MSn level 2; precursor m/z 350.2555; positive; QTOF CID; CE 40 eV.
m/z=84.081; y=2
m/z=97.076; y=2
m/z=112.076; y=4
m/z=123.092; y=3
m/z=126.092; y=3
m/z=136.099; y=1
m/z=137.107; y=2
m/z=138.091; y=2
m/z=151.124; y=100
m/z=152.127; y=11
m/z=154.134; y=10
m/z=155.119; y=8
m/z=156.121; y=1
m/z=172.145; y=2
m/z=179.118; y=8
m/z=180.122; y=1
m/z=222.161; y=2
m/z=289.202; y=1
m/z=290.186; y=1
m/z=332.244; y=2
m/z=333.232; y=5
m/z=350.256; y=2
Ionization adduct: [M+H]+. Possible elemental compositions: C18H31N5O2 (+1.3 ppm), C16H30F3N5 (+8.3 ppm), C13H29F2N9 (-9.1 ppm); 11 CHNOPSFCl formulas within 10 ppm. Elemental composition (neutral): C18H31N5O2. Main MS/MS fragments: 333.232 C18H29N4O2+, 179.118 C10H15N2O+, 155.119 C8H15N2O+, 154.134 C8H16N3+, 151.124 C9H15N2+. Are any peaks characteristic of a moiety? 84.081 = tetrahydropyridinium (piperidine type). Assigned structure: CCc1nn(C)c(CC)c1CC(=O)N1CCCC(C(=O)NCCN)C1.
